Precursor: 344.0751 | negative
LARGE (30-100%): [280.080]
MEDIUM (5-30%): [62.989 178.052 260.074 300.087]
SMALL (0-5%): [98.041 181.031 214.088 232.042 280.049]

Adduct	[M-H]-
Neutral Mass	345.0824
Formula	C15H14F3NO5
Smiles	O1CCOc2ccc(C(=O)N3CCC(C(=O)O)(C(F)(F)F)C3)cc21
Name	1-(2,3-dihydro-1,4-benzodioxine-6-carbonyl)-3-(trifluoromethyl)pyrrolidine-3-carboxylic acid
Instrument	Orbitrap ID-X
Collision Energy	20% (normalized)
